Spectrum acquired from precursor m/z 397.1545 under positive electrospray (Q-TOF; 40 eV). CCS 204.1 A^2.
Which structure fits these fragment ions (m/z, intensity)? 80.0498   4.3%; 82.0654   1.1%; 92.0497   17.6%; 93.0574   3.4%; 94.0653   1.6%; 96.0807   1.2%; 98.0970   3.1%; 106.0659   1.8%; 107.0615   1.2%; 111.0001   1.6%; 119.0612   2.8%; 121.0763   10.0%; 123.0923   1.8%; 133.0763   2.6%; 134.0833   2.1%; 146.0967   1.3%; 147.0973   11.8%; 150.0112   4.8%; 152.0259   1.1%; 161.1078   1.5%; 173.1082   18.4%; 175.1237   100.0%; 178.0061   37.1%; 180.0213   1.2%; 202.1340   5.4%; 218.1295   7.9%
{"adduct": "[M+H]+", "formula": "C20H21ClN6O", "smiles": "O=C(NC1CCN(Cc2ccncc2)CC1)c1cn(-c2cccc(Cl)c2)nn1", "name": "1-(3-chlorophenyl)-N-{1-[(pyridin-4-yl)methyl]piperidin-4-yl}-1H-1,2,3-triazole-4-carboxamide"}
